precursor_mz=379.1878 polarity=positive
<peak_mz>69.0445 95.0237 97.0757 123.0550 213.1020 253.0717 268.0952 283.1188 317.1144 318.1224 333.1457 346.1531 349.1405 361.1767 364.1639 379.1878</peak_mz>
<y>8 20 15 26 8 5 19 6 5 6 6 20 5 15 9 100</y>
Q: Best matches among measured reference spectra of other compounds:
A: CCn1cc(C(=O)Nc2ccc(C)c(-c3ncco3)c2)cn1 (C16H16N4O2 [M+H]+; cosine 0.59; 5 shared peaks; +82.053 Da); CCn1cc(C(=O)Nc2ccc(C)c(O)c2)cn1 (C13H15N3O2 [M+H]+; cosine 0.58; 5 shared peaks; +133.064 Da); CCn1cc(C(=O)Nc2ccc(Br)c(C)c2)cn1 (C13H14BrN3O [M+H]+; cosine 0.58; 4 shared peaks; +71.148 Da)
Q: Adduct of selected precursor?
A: [M+H]+
Q: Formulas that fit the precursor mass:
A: C20H22N6O2 (+0.3 ppm), C12H24ClFN10O (-0.5 ppm), C19H35ClOS2 (-3.3 ppm), C19H26N2O6 (+3.8 ppm), C17H28F2N2O3S (+4.4 ppm); 40 CHNOPSFCl formulas within 5 ppm
Q: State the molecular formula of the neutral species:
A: C20H22N6O2
Q: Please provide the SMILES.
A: CCn1nccc1C(=O)Nc1cc(-c2cc3c(OC)cccc3n2CC)[nH]n1
Q: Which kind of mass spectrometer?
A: Orbitrap ID-X
Q: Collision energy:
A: stepped or merged NCE 20/45/60
